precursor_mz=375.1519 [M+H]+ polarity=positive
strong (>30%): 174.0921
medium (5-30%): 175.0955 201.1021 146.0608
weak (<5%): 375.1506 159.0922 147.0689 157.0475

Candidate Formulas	C20H20F2N2O3 (+1.1 ppm), C13H25F2N2O6P (+7.5 ppm), C17H24F2N2O3S (-7.9 ppm), C11H24ClFN6O5 (-9.2 ppm); 101 CHNOPSFCl formulas within 10 ppm
Formula	C20H20F2N2O3
Smiles	COC(C(=O)NC(C)c1ccc2c(c1)CCC(=O)N2)c1cc(F)cc(F)c1
Name	2-(3,5-difluorophenyl)-2-methoxy-N-[1-(2-oxo-1,2,3,4-tetrahydroquinolin-6-yl)ethyl]acetamide
Instrument	Bruker timsTOF Pro 2
Collision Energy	40 eV
Ccs	216.0
